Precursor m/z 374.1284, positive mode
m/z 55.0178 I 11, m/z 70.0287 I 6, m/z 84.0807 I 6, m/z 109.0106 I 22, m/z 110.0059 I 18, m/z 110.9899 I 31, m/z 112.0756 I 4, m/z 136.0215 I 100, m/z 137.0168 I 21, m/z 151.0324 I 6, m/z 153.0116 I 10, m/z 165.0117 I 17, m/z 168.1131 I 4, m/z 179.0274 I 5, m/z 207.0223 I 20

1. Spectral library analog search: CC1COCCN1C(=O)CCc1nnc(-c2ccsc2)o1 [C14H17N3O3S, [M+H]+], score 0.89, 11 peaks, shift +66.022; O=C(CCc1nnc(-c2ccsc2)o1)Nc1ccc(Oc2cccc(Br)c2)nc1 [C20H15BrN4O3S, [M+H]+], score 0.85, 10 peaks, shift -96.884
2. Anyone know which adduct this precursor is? [M+H]+
3. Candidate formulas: C17H19N5O3S (+0.7 ppm), C17H17ClFN7 (-1.8 ppm), C12H14F3N9O2 (-3.0 ppm), C12H19F4N5O2S (+4.2 ppm), C19H20ClN3O3 (+4.8 ppm); 49 CHNOPSFCl formulas within 5 ppm
4. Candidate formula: C17H19N5O3S
5. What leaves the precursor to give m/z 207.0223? C8H13N3O
6. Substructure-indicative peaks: 84.0807 = tetrahydropyridinium (piperidine type)
7. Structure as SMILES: Cc1noc(C2CCN(C(=O)CCc3nnc(-c4ccsc4)o3)CC2)n1
8. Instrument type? Orbitrap ID-X
9. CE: NCE 60%
